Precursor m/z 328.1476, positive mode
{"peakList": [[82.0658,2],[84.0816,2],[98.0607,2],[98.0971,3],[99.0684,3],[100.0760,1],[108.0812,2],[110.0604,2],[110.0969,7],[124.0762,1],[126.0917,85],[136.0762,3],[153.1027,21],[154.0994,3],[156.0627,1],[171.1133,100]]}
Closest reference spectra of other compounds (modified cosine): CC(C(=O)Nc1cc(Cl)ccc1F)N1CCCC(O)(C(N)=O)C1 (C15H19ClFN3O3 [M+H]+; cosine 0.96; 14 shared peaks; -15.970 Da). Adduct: [M+H]+. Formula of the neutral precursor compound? C15H19F2N3O3. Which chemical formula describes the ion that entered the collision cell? C15H20F2N3O3+. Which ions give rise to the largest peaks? 171.1133 C8H15N2O2+, 153.1027 C8H13N2O+, 126.0917 C7H12NO+. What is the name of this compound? 1-{1-[(2,5-difluorophenyl)carbamoyl]ethyl}-3-hydroxypiperidine-3-carboxamide. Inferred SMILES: CC(C(=O)Nc1cc(F)ccc1F)N1CCCC(O)(C(N)=O)C1. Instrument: Bruker timsTOF Pro 2. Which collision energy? 40 eV. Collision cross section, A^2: 177.6.
